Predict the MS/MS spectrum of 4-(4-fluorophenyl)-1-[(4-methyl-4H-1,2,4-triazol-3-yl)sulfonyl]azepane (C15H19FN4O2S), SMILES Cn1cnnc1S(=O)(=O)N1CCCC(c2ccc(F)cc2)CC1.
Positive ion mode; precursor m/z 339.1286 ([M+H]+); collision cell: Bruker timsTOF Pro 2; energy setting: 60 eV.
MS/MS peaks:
strong (>30%): 109.046 135.061
medium (5-30%): 77.039 83.030 84.056 103.055 115.055 121.045 123.061 128.063 133.046 146.053 147.061 148.069 149.076 163.092
Ion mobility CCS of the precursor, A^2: 170.3
